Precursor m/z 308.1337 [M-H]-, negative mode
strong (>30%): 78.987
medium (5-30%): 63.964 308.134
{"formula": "C16H23NO3S", "smiles": "CC(C)(CCS(C)(=O)=O)NC(=O)C1CC1c1ccccc1", "instrument": "Bruker timsTOF Pro 2", "collision_energy": "20/40/60 eV combined", "ccs": "176.9"}
